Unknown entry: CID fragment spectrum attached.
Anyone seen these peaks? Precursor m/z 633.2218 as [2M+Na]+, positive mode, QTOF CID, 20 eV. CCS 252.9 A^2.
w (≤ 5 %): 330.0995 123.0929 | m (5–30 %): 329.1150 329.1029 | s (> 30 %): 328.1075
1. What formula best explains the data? C18H15N3O2
2. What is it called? N-[(1-methyl-1H-1,3-benzodiazol-2-yl)methyl]-1-benzofuran-2-carboxamide
3. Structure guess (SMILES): c1cccc2oc(C(=O)NCc3nc4ccccc4n3C)cc12
